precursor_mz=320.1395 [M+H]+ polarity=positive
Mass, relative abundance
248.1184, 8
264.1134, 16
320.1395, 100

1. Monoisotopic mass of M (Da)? 319.1321
2. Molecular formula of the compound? C19H17N3O2
3. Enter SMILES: CCOC(=O)c1nc(N2CCc3ccccc32)c2ccccc2n1
4. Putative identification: ethyl 4-(2,3-dihydro-1H-indol-1-yl)quinazoline-2-carboxylate
5. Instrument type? Orbitrap ID-X
6. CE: NCE 20%
